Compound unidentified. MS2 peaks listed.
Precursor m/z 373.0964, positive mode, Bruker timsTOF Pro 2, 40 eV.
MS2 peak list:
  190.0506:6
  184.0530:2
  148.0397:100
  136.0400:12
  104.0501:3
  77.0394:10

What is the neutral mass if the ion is [M+H]+? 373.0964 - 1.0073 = 372.0891 Da.
Of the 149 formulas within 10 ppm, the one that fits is C19H17ClN2O4 (+3.9 ppm, RDBE 12).
Product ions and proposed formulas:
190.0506 C10H8NO3+, loss of C9H10ClNO
148.0397 C8H6NO2+, loss of C11H12ClNO2
136.0400 C7H6NO2+, loss of C12H12ClNO2
104.0501 C7H6N+, loss of C12H12ClNO4
77.0394 C6H5+, loss of C13H13ClN2O4; phenyl
Likely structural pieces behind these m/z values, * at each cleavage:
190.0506 *C(=O)CCn1c(=O)oc2ccccc21
148.0397 *Cn1c(=O)oc2ccccc21
136.0400 *n1c(=O)oc2ccccc21
Answer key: 3-[3-(6-chloro-2-methyl-3,4-dihydro-2H-1,4-benzoxazin-4-yl)-3-oxopropyl]-2,3-dihydro-1,3-benzoxazol-2-one (C19H17ClN2O4); SMILES CC1CN(C(=O)CCn2c(=O)oc3ccccc32)c2cc(Cl)ccc2O1
